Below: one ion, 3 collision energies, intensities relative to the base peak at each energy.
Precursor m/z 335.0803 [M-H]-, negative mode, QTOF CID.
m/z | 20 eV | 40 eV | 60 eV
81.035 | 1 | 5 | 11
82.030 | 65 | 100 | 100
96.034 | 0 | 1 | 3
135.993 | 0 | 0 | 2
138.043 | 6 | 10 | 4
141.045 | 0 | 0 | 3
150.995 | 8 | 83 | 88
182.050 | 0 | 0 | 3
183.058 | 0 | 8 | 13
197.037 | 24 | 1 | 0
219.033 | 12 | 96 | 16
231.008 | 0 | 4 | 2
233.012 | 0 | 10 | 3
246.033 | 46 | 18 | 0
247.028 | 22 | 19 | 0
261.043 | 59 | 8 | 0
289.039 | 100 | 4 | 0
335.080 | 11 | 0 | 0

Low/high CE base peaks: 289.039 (C14H10ClN2O3-) / 82.030 (C4H4NO-).
Question: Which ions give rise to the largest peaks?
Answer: 289.039 C14H10ClN2O3-, 261.043 C13H10ClN2O2-, 247.028 C12H8ClN2O2-, 246.033 C13H9ClNO2-, 219.033 C11H8ClN2O-, 197.037 C10H10ClO2-, 150.995 C8H4ClO-, 82.030 C4H4NO-
Question: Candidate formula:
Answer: C16H17ClN2O4
Question: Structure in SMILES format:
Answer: CCOC(=O)C(NC(=O)Cc1cc(C)on1)c1ccc(Cl)cc1
